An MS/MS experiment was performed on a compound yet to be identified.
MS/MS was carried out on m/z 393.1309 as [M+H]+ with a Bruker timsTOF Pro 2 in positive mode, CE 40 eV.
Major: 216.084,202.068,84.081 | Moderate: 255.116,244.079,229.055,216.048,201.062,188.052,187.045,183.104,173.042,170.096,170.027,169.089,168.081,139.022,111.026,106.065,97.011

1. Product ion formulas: 244.079 C14H14NOS+, 229.055 C13H11NOS+, 216.084 C13H14NS+, 202.068 C12H12NS+, 111.026 C6H7S+, 106.065 C7H8N+, 97.011 C5H5S+, 84.081 C5H10N+
2. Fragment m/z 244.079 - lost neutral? C5H11NO2S
3. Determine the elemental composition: C19H24N2O3S2
4. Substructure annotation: amide, sulfonamide, benzene ring, piperidine, thiophene
5. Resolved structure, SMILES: Cc1ccc(S(=O)(=O)N2CCCCC2)cc1NC(=O)CCc1ccsc1
